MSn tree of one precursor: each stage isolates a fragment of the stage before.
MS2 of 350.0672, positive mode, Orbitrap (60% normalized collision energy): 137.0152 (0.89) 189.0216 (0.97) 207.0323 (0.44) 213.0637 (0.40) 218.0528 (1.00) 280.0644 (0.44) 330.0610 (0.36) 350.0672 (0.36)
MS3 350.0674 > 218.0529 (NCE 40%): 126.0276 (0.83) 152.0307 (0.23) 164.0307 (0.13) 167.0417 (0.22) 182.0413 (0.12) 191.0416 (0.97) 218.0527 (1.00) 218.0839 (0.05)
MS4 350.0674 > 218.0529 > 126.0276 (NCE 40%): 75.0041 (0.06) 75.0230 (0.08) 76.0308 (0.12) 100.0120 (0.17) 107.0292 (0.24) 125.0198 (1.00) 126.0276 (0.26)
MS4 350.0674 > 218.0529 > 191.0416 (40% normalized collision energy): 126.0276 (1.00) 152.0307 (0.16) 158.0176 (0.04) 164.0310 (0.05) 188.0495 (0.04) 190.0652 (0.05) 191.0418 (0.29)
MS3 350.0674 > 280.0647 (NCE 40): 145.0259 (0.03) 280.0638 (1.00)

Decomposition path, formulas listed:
C17H12ClF3N3+ -(C6H6ClF)-> C11H6F2N3+ -(C4H2N3)-> C7H4F2+
C17H12ClF3N3+ -(C6H6ClF)-> C11H6F2N3+ -(CHN)-> C10H5F2N2+
C17H12ClF3N3+ -(CHF3)-> C16H11ClN3+
Q: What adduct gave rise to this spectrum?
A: [M+H]+
Q: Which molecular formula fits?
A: C17H11ClF3N3
Q: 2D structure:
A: FC(F)(F)c1ccc(Nc2nccc(-c3cccc(Cl)c3)n2)cc1
